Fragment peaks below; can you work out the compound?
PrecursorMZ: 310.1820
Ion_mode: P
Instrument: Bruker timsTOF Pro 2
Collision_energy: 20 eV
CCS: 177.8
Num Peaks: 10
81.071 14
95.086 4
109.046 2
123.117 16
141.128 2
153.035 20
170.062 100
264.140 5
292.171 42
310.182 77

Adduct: [M+H]+
Formula: C17H24FNO3
Smiles: O=C(NC(CCO)C1CCCCC1)c1ccc(CO)c(F)c1
